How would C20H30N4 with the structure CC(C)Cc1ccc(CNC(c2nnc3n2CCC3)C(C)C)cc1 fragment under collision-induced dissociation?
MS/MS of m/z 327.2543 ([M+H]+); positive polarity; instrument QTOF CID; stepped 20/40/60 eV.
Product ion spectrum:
79.055:4[C6H7+] 82.040:6[C3H4N3+] 91.055:25[C7H7+] 105.071:63[C8H9+] 110.072:95[C5H8N3+] 147.118:100[C11H15+] 218.191:95[C15H24N+] 327.255:4[C20H31N4+]
